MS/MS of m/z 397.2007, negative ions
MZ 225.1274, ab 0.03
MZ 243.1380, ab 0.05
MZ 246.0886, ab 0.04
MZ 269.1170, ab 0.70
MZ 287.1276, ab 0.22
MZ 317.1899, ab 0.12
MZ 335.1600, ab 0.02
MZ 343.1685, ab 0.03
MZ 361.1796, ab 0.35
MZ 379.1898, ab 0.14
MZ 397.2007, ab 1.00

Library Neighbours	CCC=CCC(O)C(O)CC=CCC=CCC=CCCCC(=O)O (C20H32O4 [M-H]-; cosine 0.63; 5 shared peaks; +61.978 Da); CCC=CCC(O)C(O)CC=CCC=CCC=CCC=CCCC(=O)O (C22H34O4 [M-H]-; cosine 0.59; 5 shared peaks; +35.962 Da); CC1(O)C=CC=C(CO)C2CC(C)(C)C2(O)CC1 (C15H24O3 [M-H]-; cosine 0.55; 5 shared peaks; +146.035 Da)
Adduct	[M-H]-
Formula	C24H30O5
Fragments	379.1898 C24H27O4-; 361.1796 C24H25O3-; 317.1899 C23H25O-; 287.1276 C17H19O4-; 269.1170 C17H17O3-; 246.0886 C14H14O4-; 243.1380 C16H19O2-
Class	Lipids and lipid-like molecules > Fatty Acyls > Fatty alcohols
Smiles	CC#CCC(C)C(O)C=CC1C(O)CC2Oc3c(CCCC(=O)O)cccc3C21
Name	beraprost
Instrument	Orbitrap ID-X
Collision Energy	NCE 20
